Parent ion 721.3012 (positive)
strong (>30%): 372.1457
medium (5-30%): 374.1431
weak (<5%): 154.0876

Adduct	[2M+Na]+
Neutral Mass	349.1557
Formula	C18H24ClN3O2
Precursor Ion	C36H48Cl2N6NaO4+
Smiles	CC(=O)N1CCCCC1C(=O)N1CCN(c2ccccc2Cl)CC1
Instrument	Bruker timsTOF Pro 2
Collision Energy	40 eV
Ccs	269.7
